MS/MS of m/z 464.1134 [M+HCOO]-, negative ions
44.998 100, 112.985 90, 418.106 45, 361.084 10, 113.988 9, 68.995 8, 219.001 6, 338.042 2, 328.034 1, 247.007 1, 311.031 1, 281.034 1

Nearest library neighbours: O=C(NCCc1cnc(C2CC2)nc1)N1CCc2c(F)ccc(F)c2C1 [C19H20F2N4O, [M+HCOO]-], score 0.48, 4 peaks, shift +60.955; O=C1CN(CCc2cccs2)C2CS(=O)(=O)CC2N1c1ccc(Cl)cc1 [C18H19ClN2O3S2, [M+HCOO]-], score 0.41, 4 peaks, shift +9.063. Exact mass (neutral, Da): 419.1149. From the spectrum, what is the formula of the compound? C22H18ClN5O2. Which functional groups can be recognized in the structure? amide; benzene ring; imidazole; aryl chloride. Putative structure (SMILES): CNC(=O)c1ccc(-c2cnc3cnc(C(=O)N(C)c4ccc(Cl)cc4)cn23)cc1. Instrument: Orbitrap ID-X. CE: 20% (normalized).
